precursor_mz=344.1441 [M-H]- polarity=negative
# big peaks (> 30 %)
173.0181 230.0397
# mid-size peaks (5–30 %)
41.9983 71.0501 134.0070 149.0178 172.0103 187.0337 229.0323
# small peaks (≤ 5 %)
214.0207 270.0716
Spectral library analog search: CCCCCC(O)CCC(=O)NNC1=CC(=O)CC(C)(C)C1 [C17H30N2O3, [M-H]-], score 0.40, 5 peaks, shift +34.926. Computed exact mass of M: 345.1511. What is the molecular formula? C18H23N3O2S. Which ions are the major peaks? 230.0397 C11H8N3OS-; 173.0181 C9H5N2S-; 71.0501 C4H7O-. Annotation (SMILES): n1c(C2=C(N)N(CCCOCCCC)CC2=O)sc2ccccc12. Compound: (Chimeric precursor selection). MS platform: Orbitrap ID-X. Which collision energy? 60% (normalized).
